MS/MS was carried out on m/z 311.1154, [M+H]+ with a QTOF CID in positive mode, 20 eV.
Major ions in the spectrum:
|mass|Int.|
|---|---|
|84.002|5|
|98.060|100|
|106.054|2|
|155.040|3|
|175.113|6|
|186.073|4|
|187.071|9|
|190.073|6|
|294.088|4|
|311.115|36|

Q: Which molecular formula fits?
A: C15H19ClN2O3
Q: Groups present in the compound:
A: amide, lactam, benzene ring, aryl chloride
Q: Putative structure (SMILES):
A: CC(C)Oc1ccc(NC(=O)C2CCCC(=O)N2)c(Cl)c1
